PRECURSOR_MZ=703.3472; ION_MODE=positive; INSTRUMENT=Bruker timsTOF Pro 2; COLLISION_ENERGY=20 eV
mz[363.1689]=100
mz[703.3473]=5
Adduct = [2M+Na]+
Formula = C20H24N2O3
